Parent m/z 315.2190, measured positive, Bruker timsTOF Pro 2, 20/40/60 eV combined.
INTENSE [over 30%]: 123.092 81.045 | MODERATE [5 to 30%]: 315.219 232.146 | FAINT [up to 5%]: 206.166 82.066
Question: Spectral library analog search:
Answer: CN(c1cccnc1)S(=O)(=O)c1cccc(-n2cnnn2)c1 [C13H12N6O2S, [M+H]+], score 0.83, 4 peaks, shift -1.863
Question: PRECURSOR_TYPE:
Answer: [M+H]+
Question: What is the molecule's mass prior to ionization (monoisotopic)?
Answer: 314.2107
Question: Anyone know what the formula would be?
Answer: C18H26N4O
Question: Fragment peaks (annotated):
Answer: 206.166 C12H20N3+; 123.092 C7H11N2+; 81.045 C4H5N2+
Question: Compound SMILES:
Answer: Cc1cccc(OC2CCN(Cc3cnn(C(C)C)c3)CC2)n1
Question: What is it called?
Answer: 2-methyl-6-[(1-{[1-(propan-2-yl)-1H-pyrazol-4-yl]methyl}piperidin-4-yl)oxy]pyridine
